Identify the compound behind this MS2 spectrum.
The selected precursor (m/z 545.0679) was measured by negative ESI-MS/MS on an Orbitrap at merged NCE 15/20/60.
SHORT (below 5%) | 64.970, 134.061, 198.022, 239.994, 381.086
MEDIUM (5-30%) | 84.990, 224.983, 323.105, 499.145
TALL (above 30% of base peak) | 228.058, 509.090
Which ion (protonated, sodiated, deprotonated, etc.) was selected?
[M+Cl]-
Composition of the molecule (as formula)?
C24H22ClF3N2O3S
What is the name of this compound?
RTC-5
Proposed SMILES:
c1(S(=O)(=O)NCCCN2c3ccccc3CCc3ccc(Cl)cc32)ccc(OC(F)(F)F)cc1
